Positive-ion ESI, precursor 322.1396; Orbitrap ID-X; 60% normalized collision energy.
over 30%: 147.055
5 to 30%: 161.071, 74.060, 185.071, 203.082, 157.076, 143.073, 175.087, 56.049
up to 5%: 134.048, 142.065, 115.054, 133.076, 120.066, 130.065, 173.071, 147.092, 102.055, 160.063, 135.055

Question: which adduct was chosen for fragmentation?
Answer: [M+H]+
Question: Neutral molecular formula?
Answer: C15H19N3O5
Question: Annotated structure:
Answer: CC(O)(CNC(=O)CCCc1ccc2[nH]c(=O)[nH]c2c1)C(=O)O
